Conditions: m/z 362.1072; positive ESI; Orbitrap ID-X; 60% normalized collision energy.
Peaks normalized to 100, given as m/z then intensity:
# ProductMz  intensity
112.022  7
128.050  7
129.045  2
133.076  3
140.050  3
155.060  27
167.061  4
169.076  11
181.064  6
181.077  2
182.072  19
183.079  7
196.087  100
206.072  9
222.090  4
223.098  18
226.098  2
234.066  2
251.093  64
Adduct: [M+H]+
Formula: C19H15N5OS
Smiles: c1ccc(C2NC(=O)c3cc4c(C)nn(-c5ccccc5)c4nc3N2)s1
